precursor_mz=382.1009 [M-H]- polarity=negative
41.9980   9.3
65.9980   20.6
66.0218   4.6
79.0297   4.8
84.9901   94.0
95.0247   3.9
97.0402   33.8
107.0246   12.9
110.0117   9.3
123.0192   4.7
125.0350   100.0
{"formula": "C17H16F3N3O4", "fragments": "125.0350 C5H5N2O2-; 123.0192 C5H3N2O2-; 110.0117 C4H2N2O2-; 107.0246 C5H3N2O-; 97.0402 C4H5N2O-; 84.9901 CF3O-; 79.0297 C4H3N2-; 41.9980 CNO-", "diagnostic_ions": "41.9980 = cyanate", "groups": "ester, amide, methoxy, benzene ring, pyrazole, trifluoromethyl", "smiles": "COC(=O)c1cnn(CC(=O)NC2(c3ccc(OC(F)(F)F)cc3)CC2)c1", "instrument": "Orbitrap ID-X", "collision_energy": "60% (normalized)"}
